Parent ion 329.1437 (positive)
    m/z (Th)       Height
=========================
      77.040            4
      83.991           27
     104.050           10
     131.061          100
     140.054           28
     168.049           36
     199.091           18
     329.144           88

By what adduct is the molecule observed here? [M+H]+
Formula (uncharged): C17H20N4OS
Write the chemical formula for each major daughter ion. 199.091 C9H15N2OS+; 168.049 C8H10NOS+; 140.054 C7H10NS+; 131.061 C8H7N2+; 83.991 C3H2NS+; 77.040 C6H5+
What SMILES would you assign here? CN(Cc1nc2ccccc2[nH]1)C(=O)c1cnc(C(C)(C)C)s1
Instrument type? Bruker timsTOF Pro 2
CE: stepped 20/40/60 eV
CCS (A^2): 186.6
